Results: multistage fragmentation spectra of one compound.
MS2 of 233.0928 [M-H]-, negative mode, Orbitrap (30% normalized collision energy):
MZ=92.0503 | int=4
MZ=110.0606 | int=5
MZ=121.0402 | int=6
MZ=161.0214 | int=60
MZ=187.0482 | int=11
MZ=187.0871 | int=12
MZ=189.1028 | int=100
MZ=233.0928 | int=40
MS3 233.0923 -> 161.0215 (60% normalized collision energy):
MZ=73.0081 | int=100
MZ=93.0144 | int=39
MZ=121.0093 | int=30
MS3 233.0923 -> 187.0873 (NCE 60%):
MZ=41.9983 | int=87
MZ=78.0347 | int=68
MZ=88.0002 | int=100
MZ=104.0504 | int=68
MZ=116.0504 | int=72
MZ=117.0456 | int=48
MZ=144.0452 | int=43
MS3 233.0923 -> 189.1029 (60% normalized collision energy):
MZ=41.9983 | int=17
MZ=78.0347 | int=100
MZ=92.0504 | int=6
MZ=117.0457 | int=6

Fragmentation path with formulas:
C12H13N2O3- -(CH2O2)-> C11H11N2O-
C12H13N2O3- -(CO2)-> C11H13N2O-
Formula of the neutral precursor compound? C12H14N2O3. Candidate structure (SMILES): O=C(O)C1CCN(C(=O)c2cccnc2)CC1.
